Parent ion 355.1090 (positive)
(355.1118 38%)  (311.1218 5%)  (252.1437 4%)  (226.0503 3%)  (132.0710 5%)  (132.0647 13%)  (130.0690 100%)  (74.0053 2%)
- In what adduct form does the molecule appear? [M+Na]+
- Monoisotopic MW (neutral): 332.1195
- MolecularFormula: C17H20N2O3S
- What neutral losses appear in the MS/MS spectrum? CO2 (carbon dioxide) to 311.1218
- Predicted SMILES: Cc1nc(C(=O)OCCN2CCSCC2)c(-c2ccccc2)o1
- Instrument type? Bruker timsTOF Pro 2
- Which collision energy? 20 eV
- CCS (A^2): 183.3
